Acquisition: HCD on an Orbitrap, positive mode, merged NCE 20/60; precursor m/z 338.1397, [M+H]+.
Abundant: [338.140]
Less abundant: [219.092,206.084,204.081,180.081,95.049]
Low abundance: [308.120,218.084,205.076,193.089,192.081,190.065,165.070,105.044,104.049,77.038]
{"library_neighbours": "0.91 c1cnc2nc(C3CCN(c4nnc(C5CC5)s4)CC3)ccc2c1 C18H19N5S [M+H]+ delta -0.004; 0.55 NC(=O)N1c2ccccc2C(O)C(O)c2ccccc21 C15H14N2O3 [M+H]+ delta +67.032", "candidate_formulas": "C15H22F3NO2S (+0.3 ppm), C13H25ClN3O3P (+0.6 ppm), C21H15N5 (-1.0 ppm), C11H24N5O3PS (-3.9 ppm); 28 CHNOPSFCl formulas within 5 ppm", "formula": "C21H15N5", "fragments": "219.092 C15H11N2+, 218.084 C15H10N2+, 204.081 C15H10N+, 77.038 C6H5+", "smiles": "n1nc2ccccc2n1-c1cn(-c2ccccc2)nc1-c1ccccc1", "name": "1-(1,3-diphenyl-1H-pyrazol-4-yl)-1H-1,2,3-benzotriazole"}
